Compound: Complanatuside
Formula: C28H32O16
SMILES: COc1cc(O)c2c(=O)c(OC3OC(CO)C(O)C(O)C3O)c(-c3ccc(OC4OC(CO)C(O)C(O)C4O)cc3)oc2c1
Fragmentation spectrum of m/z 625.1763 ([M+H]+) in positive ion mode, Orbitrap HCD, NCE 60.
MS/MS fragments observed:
strong (>30%): 301.0707
medium (5-30%): 69.0331 85.0279
weak (<5%): 61.0280 81.0331 97.0279 121.0279 167.0337 258.0517 286.0475
